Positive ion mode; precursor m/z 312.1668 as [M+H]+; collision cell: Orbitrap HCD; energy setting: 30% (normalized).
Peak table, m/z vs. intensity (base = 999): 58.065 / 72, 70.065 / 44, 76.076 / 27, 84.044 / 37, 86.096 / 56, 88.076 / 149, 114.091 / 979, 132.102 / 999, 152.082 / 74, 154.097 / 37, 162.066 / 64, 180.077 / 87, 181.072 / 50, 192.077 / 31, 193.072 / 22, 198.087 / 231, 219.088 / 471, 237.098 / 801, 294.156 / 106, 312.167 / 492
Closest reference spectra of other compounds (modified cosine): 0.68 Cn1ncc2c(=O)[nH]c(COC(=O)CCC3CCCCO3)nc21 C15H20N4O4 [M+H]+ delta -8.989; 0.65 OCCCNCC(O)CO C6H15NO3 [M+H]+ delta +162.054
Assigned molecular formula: C13H21N5O4
Main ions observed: 237.098 C10H13N4O3+; 132.102 C6H14NO2+; 114.091 C6H12NO+
Into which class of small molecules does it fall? Imidazopyrimidines / Purines and purine derivatives
Compound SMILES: CN(CCO)CC(O)Cn1cnc2c1c(=O)n(C)c(=O)n2C
Proposed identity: Xanthinol
